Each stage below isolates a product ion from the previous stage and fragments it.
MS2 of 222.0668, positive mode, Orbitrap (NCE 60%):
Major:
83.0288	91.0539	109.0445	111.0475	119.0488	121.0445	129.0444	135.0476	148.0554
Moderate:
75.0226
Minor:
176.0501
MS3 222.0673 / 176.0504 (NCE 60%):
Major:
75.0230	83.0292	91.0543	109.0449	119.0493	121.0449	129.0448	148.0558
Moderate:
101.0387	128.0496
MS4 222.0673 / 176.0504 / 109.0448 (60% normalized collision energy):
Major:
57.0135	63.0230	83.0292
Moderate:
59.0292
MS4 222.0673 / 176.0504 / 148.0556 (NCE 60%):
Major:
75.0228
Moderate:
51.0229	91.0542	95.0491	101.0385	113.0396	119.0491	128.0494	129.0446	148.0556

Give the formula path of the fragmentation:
C10H9FN3O2+, minus H2N2O gives C10H7FNO+, minus C3HNO gives C7H6F+
C10H9FN3O2+, minus H2N2O gives C10H7FNO+, minus CO gives C9H7FN+
Question: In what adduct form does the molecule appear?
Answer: [M+H]+
Question: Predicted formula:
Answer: C10H8FN3O2
Question: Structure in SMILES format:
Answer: c1c(C(=O)O)nnn1-c1cc(C)cc(F)c1
